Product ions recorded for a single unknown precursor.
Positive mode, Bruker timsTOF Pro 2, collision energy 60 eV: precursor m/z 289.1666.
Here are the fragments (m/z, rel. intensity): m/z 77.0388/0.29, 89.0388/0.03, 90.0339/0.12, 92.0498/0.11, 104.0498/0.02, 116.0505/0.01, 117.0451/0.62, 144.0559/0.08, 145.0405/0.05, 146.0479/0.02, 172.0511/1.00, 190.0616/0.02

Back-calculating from [M+H]+, 289.1666 - 1.0073 yields a neutral mass of 288.1593 Da.
Neutral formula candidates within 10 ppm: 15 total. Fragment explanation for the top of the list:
C8H20N10S 0.0 ppm, 24%
C7H22ClFN8O +1.4 ppm, 45%
C15H20N4O2 +2.4 ppm, 98%
C10H21ClN8 +5.4 ppm, 61%
C8H17FN10O +7.8 ppm, 67%
The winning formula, C15H20N4O2, shows a +2.4 ppm deviation and RDBE 8.
MS2 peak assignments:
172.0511 C9H6N3O+, loss of C6H15NO
144.0559 C8H6N3+, loss of C7H15NO2
92.0498 C6H6N+, loss of C9H15N3O2
90.0339 C6H4N+, loss of C9H17N3O2
77.0388 C6H5+, loss of C9H16N4O2; phenyl
Which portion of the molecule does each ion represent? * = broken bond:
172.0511 *C(=O)c1ncn(-c2ccccc2)n1
144.0559 *c1ncn(-c2ccccc2)n1
77.0388 *c1ccccc1
Best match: N-(1-hydroxy-2-methylpentan-2-yl)-1-phenyl-1H-1,2,4-triazole-3-carboxamide (C15H20N4O2), SMILES CCCC(C)(CO)NC(=O)c1ncn(-c2ccccc2)n1
